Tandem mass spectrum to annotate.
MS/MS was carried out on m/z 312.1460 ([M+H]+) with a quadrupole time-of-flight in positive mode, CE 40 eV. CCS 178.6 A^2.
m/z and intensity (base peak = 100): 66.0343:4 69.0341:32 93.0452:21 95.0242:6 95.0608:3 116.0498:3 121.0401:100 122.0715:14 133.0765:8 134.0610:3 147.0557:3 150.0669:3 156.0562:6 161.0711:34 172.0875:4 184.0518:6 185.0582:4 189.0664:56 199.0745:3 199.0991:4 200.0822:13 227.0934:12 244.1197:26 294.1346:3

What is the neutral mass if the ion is [M+H]+? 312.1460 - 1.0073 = 311.1387 Da.
Candidate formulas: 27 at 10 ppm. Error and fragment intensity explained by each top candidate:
C16H17N5O2 +1.6 ppm, 100%
C14H22N3O3P -3.7 ppm, 93%
C11H18ClN9 +4.4 ppm, 96%
Alternative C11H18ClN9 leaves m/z 294.1346 unexplained; C16H17N5O2 annotates it as C16H16N5O+.
Most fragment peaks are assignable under C16H17N5O2, so it is kept (+1.6 ppm, RDBE 11).
Fragment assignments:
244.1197 C12H14N5O+, loss of C4H4O
189.0664 C10H9N2O2+, loss of C6H9N3
161.0711 C9H9N2O+, loss of C7H9N3O
121.0401 C6H5N2O+, loss of C10H13N3O
69.0341 C4H5O+, loss of C12H13N5O
Possible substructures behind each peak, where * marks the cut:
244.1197 *Nc1cc(C(=O)N(C)Cc2ncccn2)ccn1
189.0664 *C(=O)c1ccnc(NC(=O)C2CC2)c1
161.0711 *c1ccnc(NC(=O)C2CC2)c1
69.0341 *C(=O)C1CC1
Verdict: 2-cyclopropaneamido-N-methyl-N-[(pyrimidin-2-yl)methyl]pyridine-4-carboxamide, formula C16H17N5O2, SMILES CN(Cc1ncccn1)C(=O)c1ccnc(NC(=O)C2CC2)c1.
